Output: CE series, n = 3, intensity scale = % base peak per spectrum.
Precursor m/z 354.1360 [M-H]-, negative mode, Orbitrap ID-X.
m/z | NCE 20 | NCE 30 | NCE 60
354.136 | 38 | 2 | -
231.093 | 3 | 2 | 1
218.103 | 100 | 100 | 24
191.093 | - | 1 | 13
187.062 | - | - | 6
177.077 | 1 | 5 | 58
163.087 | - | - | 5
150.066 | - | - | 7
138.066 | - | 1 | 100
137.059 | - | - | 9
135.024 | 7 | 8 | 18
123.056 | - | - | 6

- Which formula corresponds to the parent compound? C18H18FN5O2
- Can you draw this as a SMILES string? Cc1cc(NC(=O)Cc2ccc(F)cc2)n(-c2nc(=O)c(C)c(C)[nH]2)n1
